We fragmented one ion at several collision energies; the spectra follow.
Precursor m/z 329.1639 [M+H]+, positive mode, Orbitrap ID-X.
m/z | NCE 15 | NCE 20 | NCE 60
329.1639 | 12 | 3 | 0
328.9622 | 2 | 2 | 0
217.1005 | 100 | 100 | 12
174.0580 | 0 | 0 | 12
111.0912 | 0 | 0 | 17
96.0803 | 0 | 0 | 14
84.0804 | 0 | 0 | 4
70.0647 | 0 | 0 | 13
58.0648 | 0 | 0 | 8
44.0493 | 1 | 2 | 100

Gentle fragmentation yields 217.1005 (C9H17N2O2S+) as the main ion, while stronger fragmentation makes 44.0493 (C2H6N+) the main ion.
Q: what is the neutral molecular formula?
C14H24N4O3S
Structure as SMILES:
C1CN(Cc2nc(C(C)C)no2)CCC1NS(=O)(=O)C1CC1
